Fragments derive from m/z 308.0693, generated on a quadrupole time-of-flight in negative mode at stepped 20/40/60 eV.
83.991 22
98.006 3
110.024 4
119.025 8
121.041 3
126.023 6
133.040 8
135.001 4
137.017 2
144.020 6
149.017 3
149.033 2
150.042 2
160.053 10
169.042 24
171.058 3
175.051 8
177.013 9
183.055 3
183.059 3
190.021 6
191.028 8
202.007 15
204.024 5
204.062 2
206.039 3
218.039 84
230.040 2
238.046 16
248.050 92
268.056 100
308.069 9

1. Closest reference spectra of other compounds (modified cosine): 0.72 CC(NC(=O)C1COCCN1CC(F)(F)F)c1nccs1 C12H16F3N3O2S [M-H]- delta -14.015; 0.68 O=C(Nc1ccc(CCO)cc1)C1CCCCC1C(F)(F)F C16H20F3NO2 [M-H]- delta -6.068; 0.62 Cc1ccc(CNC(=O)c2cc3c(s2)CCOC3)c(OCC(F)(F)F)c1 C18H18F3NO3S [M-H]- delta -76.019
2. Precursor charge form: [M-H]-
3. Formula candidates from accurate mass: C11H14F3N3O2S (+2.2 ppm), C7H14F3N3O7 (-5.8 ppm), C8H18F2NO7P (-7.5 ppm); 54 CHNOPSFCl formulas within 10 ppm
4. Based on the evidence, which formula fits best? C11H14F3N3O2S
5. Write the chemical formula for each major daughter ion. 268.056 C11H11FN3O2S-; 248.050 C11H10N3O2S-; 169.042 C7H6FN2O2-
6. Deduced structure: O=C(NCc1nccs1)C1COCCN1CC(F)(F)F
